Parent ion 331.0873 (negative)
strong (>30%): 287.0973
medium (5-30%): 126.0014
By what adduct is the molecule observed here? [M-H]-. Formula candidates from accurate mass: C15H16N4O3S (+0.8 ppm), C13H21N2O4PS (-4.2 ppm), C14H20O7S (+4.8 ppm); 78 CHNOPSFCl formulas within 10 ppm. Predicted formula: C15H16N4O3S. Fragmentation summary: 287.0973 C14H15N4OS-; 126.0014 C5H4NOS-. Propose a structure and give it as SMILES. C1CC(NC(=O)c2ccc(C(=O)O)s2)CCN1c1ncccn1. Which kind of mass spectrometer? Bruker timsTOF Pro 2. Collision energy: 40 eV. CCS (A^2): 202.4.
